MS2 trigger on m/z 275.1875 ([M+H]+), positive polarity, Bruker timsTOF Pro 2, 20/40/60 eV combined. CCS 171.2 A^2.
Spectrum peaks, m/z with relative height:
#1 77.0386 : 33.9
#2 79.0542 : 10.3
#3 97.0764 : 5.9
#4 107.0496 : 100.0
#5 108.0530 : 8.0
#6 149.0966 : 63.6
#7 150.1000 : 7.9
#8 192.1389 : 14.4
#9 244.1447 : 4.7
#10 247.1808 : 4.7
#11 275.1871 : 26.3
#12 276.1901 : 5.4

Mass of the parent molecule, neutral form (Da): 274.1794
Precursor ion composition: C15H23N4O+
For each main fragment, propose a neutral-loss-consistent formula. 192.1389 C12H18NO+, 149.0966 C10H13O+, 107.0496 C7H7O+, 79.0542 C6H7+, 77.0386 C6H5+
Suggest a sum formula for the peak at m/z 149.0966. C10H13O+
Which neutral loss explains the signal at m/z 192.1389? C3H5N3
Signature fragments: 77.0386 = phenyl
Give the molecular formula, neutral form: C15H22N4O
Unsaturation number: 7
Anyone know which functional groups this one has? tertiary amine, benzene ring
Elucidated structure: CC(C)Oc1cccc(CN(C)Cc2cn(C)nn2)c1
Q: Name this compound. methyl[(1-methyl-1H-1,2,3-triazol-4-yl)methyl]{[3-(propan-2-yloxy)phenyl]methyl}amine
